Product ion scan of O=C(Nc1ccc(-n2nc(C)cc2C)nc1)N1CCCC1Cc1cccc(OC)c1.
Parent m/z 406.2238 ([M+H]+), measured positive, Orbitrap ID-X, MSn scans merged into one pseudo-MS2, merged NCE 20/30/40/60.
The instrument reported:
>30% | 171.0553 215.0928
5-30% | 70.0650 82.0287 116.0494 137.0345 172.0630 174.0662
